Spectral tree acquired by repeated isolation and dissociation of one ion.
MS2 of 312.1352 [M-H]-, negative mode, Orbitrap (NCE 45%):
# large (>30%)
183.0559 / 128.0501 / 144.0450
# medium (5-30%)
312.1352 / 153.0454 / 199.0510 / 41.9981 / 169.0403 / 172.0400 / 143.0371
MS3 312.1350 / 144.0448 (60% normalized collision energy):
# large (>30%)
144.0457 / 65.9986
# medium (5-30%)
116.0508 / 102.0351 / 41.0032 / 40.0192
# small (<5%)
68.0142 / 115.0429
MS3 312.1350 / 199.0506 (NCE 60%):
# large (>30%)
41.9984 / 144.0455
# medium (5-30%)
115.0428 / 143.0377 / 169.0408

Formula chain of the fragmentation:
C17H18N3O3-, minus C8H12N2O2 gives C9H6NO-
C17H18N3O3-, minus C6H11NO gives C11H7N2O2-
formula	C17H19N3O3
smiles	CC1CCN(C(=O)CNC(=O)c2c[nH]c3ccccc3c2=O)C1
